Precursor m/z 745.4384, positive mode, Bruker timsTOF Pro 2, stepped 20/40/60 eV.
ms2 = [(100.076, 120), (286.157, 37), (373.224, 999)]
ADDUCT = [2M+H]+
FORMULA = C20H28N4O3
DIAGNOSTIC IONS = 100.076 = methylene-morpholinium
SMILES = N#Cc1c2c(n(CC3CCCO3)c1NC(=O)CN1CCOCC1)CCCC2
NAME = N-{3-cyano-1-[(oxolan-2-yl)methyl]-4,5,6,7-tetrahydro-1H-indol-2-yl}-2-(morpholin-4-yl)acetamide
